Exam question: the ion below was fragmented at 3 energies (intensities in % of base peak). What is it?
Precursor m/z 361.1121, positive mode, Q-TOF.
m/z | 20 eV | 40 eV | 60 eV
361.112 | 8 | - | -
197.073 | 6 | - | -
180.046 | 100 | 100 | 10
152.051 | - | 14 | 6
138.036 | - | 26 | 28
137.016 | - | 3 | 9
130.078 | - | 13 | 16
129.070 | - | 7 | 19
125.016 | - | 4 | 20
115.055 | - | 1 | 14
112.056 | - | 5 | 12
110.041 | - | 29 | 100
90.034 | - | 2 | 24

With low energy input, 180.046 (C9H7FNO2+) is the prominent product ion; with high energy input, 110.041 (C6H5FN+) is.
{"adduct": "[M+H]+", "fragments": "180.046 C9H7FNO2+, 152.051 C8H7FNO+, 138.036 C7H5FNO+, 130.078 C10H10+, 129.070 C10H9+, 115.055 C9H7+, 112.056 C6H7FN+, 110.041 C6H5FN+", "formula": "C19H18ClFN2O2", "smiles": "CC(=O)Nc1cc(C(=O)NCC2(c3cccc(Cl)c3)CC2)ccc1F", "name": "N-{[1-(3-chlorophenyl)cyclopropyl]methyl}-3-acetamido-4-fluorobenzamide"}
